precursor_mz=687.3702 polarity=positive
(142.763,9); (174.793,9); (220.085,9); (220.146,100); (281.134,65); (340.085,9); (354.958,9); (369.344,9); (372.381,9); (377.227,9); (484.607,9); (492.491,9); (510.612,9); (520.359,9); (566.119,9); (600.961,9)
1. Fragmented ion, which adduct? [2M+H]+
2. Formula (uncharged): C18H22FN5O
3. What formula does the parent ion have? C36H45F2N10O2+
4. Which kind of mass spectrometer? Bruker timsTOF Pro 2
5. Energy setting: 40 eV
6. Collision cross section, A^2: 261.3
